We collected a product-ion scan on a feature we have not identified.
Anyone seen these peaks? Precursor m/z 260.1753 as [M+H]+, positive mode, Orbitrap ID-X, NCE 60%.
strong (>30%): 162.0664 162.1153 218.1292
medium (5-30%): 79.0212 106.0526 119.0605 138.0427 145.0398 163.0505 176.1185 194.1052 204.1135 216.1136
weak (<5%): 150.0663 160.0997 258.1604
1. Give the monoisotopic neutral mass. 259.1685
2. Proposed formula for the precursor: C15H22N3O+
3. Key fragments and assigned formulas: 218.1292 C12H16N3O+; 216.1136 C12H14N3O+; 162.1153 C10H14N2+; 162.0664 C8H8N3O+; 106.0526 C6H6N2+
4. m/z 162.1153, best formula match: C10H14N2+
5. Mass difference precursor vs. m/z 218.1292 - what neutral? C3H6
6. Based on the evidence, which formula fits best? C15H21N3O
7. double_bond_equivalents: 7
8. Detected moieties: amide, pyridine, pyrrolidine
9. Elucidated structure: CC1CN(C(=O)c2ccnc(N3CCC(C)C3)c2)C1
